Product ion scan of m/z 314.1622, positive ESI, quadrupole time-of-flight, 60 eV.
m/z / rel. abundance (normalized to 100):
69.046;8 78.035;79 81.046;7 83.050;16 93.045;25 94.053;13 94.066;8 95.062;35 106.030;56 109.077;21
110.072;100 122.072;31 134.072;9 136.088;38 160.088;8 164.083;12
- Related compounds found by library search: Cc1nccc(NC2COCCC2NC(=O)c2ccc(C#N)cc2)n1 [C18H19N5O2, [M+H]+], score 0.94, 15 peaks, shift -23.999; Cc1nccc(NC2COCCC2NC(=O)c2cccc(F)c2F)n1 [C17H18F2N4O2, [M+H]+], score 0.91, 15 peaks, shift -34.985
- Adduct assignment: [M+H]+
- Determine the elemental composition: C16H19N5O2
- What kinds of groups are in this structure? amide, pyridine, pyrimidine
- Resolved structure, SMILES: Cc1nccc(NC2COCCC2NC(=O)c2ccncc2)n1
